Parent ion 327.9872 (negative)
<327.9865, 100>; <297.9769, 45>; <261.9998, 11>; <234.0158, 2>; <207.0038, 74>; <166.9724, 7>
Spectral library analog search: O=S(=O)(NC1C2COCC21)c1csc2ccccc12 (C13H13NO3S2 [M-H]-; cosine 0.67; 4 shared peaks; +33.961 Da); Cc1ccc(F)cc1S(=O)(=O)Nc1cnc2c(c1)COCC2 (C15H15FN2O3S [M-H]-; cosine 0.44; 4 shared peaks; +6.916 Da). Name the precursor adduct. [M-H]-. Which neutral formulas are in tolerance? C10H8Cl2F3N3O2 (-0.3 ppm), C13H12ClNO3S2 (-0.7 ppm), C8H9F2N3O5S2 (-2.1 ppm), C8H13Cl2F3NO3P (-5.3 ppm); 84 CHNOPSFCl formulas within 10 ppm. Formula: C13H12ClNO3S2. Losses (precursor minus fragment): CH2O (formaldehyde) to 297.9769. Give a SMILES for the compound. s1c(S(=O)(=O)NC2C3COCC32)c(Cl)c2ccccc12. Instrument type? Bruker timsTOF Pro 2. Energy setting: 20 eV. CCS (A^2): 181.2.
